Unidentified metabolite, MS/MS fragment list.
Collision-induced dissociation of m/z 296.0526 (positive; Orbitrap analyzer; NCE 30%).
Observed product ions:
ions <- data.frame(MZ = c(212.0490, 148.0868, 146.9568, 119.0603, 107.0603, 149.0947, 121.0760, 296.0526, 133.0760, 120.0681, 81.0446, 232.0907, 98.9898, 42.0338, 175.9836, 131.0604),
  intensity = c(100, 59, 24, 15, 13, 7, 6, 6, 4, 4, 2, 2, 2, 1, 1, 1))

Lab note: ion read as [M+H]+, so M = 296.0526 - 1.0073 = 295.0453 Da.
Within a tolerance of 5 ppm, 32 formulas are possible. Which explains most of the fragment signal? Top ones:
C12H13N3O2S2 +1.4 ppm, 100%
C8H9F3N5O2P +2.5 ppm, 86%
C9H14FN3O3S2 -2.5 ppm, 100%
C7H8F3N7OS -3.4 ppm, 86%
Fragment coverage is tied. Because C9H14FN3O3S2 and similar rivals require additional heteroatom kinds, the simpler C12H13N3O2S2 is chosen (+1.4 ppm; RDBE 8).
Key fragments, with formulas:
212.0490 C8H10N3O2S+, loss of C4H4S
148.0868 C8H10N3+, loss of C4H4O2S2
146.9568 C4H3O2S2+, loss of C8H11N3
119.0603 C7H7N2+, loss of C5H7NO2S2
107.0603 C6H7N2+, loss of C6H7NO2S2
Suggested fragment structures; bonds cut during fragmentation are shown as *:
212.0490 *S(=O)(=O)N1CCC(c2cnccn2)C1
148.0868 *N1CCC(c2cnccn2)C1
146.9568 *S(=O)(=O)c1cccs1
Verdict: O=S(=O)(c1cccs1)N1CCC(c2cnccn2)C1 (formula C12H13N3O2S2).
